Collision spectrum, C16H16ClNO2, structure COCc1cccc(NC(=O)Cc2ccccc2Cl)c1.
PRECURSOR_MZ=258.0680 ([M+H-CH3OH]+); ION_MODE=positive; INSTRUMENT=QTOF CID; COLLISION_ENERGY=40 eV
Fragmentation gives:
Ion m/z | 106.066 | 125.016 | 165.071 | 178.077 | 180.083 | 193.089 | 194.097 | 204.081
rel. int. | 27 | 32 | 29 | 28 | 39 | 28 | 100 | 32
